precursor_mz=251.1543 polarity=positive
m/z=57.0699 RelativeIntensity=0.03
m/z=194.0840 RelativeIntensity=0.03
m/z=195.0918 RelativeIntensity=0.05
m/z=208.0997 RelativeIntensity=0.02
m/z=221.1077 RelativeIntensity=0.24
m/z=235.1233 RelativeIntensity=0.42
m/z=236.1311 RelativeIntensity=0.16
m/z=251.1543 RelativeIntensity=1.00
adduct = [M+H]+
formula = C17H18N2
smiles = CC(C)(C)c1ccc(-c2nc3ccccc3[nH]2)cc1
instrument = Orbitrap ID-X
collision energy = merged NCE 20/60
